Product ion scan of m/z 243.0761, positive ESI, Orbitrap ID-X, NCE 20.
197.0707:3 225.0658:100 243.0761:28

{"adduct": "[M+H]+", "neutral_mass": "242.0691", "formula": "C13H10N2O3", "fragments": "225.0658 C13H9N2O2+; 197.0707 C12H9N2O+", "groups": "carboxylic acid; benzene ring; furan; pyrazole", "smiles": "Cn1cc(C(=O)O)c(-c2coc3ccccc23)n1"}
